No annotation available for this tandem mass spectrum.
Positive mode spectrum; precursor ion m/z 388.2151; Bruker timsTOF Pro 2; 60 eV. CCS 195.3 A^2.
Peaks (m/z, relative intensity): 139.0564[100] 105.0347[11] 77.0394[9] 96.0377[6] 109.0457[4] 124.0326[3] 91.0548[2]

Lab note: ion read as [M+H]+, so M = 388.2151 - 1.0073 = 387.2078 Da.
We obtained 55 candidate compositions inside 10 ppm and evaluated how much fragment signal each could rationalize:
C17H27F2N5O3 -1.0 ppm, 100%
C20H26FN5O2 +2.0 ppm, 100%
C18H31FN3O3P -2.3 ppm, 100%
C15H27ClFN9 +4.2 ppm, 100%
C19H30FNO6 +5.4 ppm, 100%
C17H27F2N5O3 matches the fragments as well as C20H26FN5O2; still, the formula is C20H26FN5O2 (+2.0 ppm, RDBE 10).
Major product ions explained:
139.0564 C8H8FO+, loss of C12H19N5O
109.0457 C7H6F+, loss of C13H21N5O2; fluorobenzyl
96.0377 C6H5F+, loss of C14H22N5O2
Likely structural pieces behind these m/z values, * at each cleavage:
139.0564 *Cc1ccc(OC)c(F)c1
109.0457 *Cc1ccc(*)c(F)c1
96.0377 *c1ccc(*)c(F)c1
It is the C20H26FN5O2 compound drawn as CNC(=O)c1nc(C)c(C)c(N2CCC(NCc3ccc(OC)c(F)c3)C2)n1.
